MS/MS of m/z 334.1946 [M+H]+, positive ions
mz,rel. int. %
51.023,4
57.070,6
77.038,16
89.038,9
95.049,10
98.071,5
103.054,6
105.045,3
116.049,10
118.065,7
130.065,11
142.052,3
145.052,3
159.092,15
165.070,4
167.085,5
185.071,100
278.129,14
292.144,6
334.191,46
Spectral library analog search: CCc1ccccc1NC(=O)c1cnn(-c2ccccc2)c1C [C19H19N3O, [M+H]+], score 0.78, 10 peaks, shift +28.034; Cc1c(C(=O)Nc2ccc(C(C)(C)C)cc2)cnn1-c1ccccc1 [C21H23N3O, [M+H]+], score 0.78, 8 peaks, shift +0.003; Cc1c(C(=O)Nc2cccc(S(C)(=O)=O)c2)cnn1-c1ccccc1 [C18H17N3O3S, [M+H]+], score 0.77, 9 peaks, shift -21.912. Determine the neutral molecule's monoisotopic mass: 333.1875. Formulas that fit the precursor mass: C10H23N9O4 (+0.1 ppm), C18H27N3OS (-0.5 ppm), C15H28FN3O2S (-3.9 ppm), C13H22F3N7 (-4.7 ppm); 13 CHNOPSFCl formulas within 5 ppm. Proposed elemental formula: C18H27N3OS. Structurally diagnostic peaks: 57.070 = butyl cation. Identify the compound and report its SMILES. O=C(CC1CCCC1)N1CCN(Cc2nc(C3CC3)cs2)CC1. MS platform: Orbitrap ID-X, MSn scans merged into one pseudo-MS2. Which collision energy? stepped or merged NCE 20/40/45/60.
